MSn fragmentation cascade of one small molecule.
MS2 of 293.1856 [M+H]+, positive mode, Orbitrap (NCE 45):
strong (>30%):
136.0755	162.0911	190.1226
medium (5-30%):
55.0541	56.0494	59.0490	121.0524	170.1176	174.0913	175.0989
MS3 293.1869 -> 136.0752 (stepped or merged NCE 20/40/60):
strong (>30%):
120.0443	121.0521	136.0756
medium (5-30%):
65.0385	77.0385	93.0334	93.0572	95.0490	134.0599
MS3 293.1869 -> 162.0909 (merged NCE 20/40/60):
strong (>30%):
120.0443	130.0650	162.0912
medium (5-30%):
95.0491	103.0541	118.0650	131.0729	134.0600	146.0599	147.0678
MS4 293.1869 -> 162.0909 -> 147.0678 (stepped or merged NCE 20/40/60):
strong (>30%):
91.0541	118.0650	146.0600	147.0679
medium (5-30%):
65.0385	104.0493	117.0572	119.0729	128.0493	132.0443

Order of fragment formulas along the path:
C16H25N2O3+ -(C8H15NO2)-> C8H10NO+
C16H25N2O3+ -(C6H13NO2)-> C10H12NO+ -(CH3)-> C9H9NO+
Based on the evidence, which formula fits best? C16H24N2O3. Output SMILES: O=C(NC1CCN(c2ccccc2OC)CC1)C(C)OC.
